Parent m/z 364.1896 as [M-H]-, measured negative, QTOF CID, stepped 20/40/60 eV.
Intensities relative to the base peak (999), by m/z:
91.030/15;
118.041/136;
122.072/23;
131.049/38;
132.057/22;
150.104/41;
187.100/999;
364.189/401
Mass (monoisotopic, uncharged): 365.1964
Which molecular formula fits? C19H23N7O
Write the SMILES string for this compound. CCn1nc(NC(=O)N2CCN(c3ccc(C#N)cn3)CC2)cc1C1CC1
